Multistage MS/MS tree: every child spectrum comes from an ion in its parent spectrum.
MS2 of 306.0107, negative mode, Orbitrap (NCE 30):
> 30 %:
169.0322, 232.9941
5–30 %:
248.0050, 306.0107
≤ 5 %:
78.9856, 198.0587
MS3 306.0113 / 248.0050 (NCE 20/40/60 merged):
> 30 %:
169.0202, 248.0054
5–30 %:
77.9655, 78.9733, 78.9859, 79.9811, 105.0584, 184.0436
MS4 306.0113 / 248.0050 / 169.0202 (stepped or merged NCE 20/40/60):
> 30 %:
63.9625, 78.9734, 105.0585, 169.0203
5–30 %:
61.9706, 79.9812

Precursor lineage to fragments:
C10H12NO6S2-, minus C2H2O2 gives C8H10NO4S2-, minus CH3O2S gives C7H7NO2S-
{"adduct": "[M-H]-", "formula": "C10H13NO6S2", "smiles": "C(NS(=O)(=O)c1cc(S(C)(=O)=O)ccc1C)C(=O)O"}
